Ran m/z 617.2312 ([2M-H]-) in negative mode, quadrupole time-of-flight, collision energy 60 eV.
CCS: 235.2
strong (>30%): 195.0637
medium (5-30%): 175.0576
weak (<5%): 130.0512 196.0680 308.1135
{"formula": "C13H18F3NO4", "fragments": "195.0637 C8H10F3O2-", "smiles": "FC(F)(F)C1CCCC(C(=O)N2CCOCC2C(=O)O)C1"}
